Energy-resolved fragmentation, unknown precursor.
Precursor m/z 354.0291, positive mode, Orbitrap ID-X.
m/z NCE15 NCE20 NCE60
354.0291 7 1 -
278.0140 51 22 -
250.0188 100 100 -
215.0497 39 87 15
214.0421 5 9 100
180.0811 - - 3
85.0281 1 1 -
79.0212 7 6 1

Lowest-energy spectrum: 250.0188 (C13H10Cl2N+) on top. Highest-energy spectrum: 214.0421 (C13H9ClN+) on top.
Give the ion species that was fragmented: [M+H]+. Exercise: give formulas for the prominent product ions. 278.0140 C14H10Cl2NO+; 250.0188 C13H10Cl2N+; 214.0421 C13H9ClN+. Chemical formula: C16H13Cl2NO4. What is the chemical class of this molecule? Halobenzenes. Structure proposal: O=C(O)COC(=O)Cc1ccccc1Nc1c(Cl)cccc1Cl. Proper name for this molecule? Aceclofenac.
